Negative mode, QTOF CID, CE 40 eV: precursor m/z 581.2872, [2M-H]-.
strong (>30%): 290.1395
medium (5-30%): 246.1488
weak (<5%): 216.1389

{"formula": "C16H21NO4", "smiles": "O=C(CC1CCOCC1)NCCc1ccc(C(=O)O)cc1", "name": "4-{2-[2-(oxan-4-yl)acetamido]ethyl}benzoic acid"}
